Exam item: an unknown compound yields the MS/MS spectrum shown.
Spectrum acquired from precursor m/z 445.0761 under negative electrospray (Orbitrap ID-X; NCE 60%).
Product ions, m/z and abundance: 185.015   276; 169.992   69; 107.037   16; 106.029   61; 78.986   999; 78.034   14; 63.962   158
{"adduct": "[M-H]-", "formula": "C19H24Cl2N2O4S", "smiles": "CN(CCc1ccc(Cl)c(Cl)c1)CC(O)COc1ccc(NS(C)(=O)=O)cc1"}
